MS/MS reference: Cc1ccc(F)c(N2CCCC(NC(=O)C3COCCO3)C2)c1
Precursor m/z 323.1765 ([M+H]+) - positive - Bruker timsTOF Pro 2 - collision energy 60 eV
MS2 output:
192.119 250
190.103 80
177.095 72
176.087 102
164.088 220
162.072 93
150.072 342
149.064 114
148.056 111
138.072 201
136.056 999
135.050 82
130.074 58
124.064 68
123.061 84
116.050 73
109.045 417
91.054 66
84.081 68
83.029 71
CCS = 175.7
